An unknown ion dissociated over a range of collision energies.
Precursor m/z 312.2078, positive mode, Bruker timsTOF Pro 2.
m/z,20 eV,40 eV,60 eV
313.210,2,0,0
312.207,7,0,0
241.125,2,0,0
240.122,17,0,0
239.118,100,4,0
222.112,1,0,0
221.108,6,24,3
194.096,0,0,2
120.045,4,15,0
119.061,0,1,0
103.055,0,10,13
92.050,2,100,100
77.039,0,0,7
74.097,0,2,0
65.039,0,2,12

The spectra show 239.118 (C15H15N2O+) as the strongest signal at low energy, with 92.050 (C6H6N+) taking its place at high energy.
What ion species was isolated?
[M+H]+
What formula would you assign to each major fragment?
239.118 C15H15N2O+; 221.108 C15H13N2+; 120.045 C7H6NO+; 103.055 C8H7+; 92.050 C6H6N+; 65.039 C5H5+
Elemental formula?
C19H25N3O
Canonical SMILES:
CCN(CC)C(CNC(=O)c1cccc(C)n1)c1ccccc1
What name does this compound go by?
N-[2-(diethylamino)-2-phenylethyl]-6-methylpyridine-2-carboxamide
